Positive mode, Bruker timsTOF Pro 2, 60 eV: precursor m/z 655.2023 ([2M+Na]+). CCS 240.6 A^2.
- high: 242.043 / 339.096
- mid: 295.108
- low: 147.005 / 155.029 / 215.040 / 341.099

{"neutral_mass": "316.1059", "formula": "C16H16N2O5", "fragments": "339.096 C16H16N2NaO5+, 147.005 C6H4NaO3+", "smiles": "O=C(O)C1CCCN1C(=O)c1ccc(Cn2ccccc2=O)o1", "name": "1-{5-[(2-oxo-1,2-dihydropyridin-1-yl)methyl]furan-2-carbonyl}pyrrolidine-2-carboxylic acid"}
